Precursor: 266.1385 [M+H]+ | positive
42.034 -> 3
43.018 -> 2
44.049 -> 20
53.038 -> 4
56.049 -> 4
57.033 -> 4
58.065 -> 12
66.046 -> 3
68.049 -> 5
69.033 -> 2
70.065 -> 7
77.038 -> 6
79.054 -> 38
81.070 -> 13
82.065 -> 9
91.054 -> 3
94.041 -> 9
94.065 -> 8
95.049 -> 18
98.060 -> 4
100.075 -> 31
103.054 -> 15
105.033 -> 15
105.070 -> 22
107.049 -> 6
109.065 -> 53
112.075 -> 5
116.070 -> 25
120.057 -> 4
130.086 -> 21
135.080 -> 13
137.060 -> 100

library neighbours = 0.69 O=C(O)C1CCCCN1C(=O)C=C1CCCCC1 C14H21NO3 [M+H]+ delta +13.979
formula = C14H19NO4
smiles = COc1ccc2c(c1)CC(CN1CC(O)C(O)C1)O2
instrument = Orbitrap ID-X
collision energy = 60% (normalized)
